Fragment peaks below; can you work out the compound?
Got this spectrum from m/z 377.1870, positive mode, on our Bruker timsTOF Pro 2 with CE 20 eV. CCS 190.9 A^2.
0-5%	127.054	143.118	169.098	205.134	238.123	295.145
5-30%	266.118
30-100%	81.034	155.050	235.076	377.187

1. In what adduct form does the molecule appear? [M+H]+
2. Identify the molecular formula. C23H24N2O3
3. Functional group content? amide; benzene ring; piperidine; furan
4. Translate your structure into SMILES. CN(Cc1ccco1)C(=O)C1CCN(C(=O)c2cccc3ccccc23)CC1
